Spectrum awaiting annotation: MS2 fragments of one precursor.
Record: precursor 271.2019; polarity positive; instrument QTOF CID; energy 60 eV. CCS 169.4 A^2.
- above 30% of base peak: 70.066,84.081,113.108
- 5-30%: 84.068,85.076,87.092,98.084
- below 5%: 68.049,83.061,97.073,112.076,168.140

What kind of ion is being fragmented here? [M+H]+. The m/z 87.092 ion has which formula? C4H11N2+. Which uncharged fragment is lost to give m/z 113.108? C8H14O3. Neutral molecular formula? C14H26N2O3. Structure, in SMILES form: CCC(C)CC(=O)N1CCN(C(C)CC(=O)O)CC1.
